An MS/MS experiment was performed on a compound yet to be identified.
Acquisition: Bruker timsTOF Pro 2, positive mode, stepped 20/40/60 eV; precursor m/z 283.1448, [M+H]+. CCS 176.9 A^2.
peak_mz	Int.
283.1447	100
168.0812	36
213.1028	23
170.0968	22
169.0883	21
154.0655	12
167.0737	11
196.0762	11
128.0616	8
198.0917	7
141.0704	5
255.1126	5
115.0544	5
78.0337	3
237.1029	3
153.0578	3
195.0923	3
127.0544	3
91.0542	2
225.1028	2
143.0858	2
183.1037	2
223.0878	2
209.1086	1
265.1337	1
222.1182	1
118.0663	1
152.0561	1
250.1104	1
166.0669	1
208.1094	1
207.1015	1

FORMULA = C17H18N2O2
SMILES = C1CC(NC(=O)c2cncc(-c3cccc(C)c3)c2)CO1
